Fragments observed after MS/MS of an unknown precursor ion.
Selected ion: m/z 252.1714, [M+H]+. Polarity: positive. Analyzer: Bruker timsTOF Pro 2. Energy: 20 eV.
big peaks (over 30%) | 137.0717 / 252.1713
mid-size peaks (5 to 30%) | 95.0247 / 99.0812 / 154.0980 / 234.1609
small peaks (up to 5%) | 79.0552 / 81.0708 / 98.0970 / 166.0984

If [M+H]+ is correct, the neutral compound is 252.1714 - 1.0073 = 251.1641 Da.
Tolerance 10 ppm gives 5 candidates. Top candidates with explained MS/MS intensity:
C10H22FN3O3 -1.6 ppm, 13%
C13H21N3O2 +3.0 ppm, 100%
C11H26NO3P -3.6 ppm, 96%
C12H26ClNO2 -4.3 ppm, 72%
C8H22ClN7 +6.4 ppm, 71%
The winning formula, C13H21N3O2, shows a +3.0 ppm deviation and RDBE 5.
Identify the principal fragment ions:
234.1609 C13H20N3O+, loss of water (H2O)
166.0984 C8H12N3O+, loss of C5H10O
154.0980 C7H12N3O+, loss of C6H10O
137.0717 C7H9N2O+, loss of C6H13NO
99.0812 C6H11O+, loss of C7H11N3O
95.0247 C4H3N2O+, loss of C9H19NO
81.0708 C6H9+, loss of C7H13N3O2
Compound: CC(C)n1ccc(C(=O)NCC2CCCCO2)n1; Formula: C13H21N3O2
